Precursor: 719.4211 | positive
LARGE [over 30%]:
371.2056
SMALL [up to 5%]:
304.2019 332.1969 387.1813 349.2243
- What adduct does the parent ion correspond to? [2M+Na]+
- What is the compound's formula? C18H28N4O3
- Annotate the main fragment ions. 371.2056 C18H28N4NaO3+; 304.2019 C17H26N3O2+
- Rings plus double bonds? 7
- Proposed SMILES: O=C(c1cc(C2CC2)n(C(C)(C)C)n1)N1CCCC1(COC)C(N)=O
- Which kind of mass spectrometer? Bruker timsTOF Pro 2
- CE: 40 eV
- Collision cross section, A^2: 270.8
